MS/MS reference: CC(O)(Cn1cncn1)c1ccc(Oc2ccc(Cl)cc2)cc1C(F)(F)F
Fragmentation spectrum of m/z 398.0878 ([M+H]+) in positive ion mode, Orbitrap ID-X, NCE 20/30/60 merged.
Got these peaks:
70.0397 100, 182.0541 8, 398.0885 6
